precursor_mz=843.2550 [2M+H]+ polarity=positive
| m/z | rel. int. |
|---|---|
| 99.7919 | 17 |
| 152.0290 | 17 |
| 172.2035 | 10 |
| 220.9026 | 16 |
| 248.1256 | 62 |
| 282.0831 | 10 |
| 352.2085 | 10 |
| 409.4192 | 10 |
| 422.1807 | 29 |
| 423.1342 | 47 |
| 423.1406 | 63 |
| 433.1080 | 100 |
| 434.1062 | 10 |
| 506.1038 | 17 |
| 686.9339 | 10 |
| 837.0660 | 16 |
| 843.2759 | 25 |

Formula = C20H18F3N3O4
Smiles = COCc1nc2cc(NC3CCN(c4cccc(OC(F)(F)F)c4)C3=O)ccc2o1
Instrument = Bruker timsTOF Pro 2
Collision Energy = 20/40/60 eV combined
Ccs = 276.2
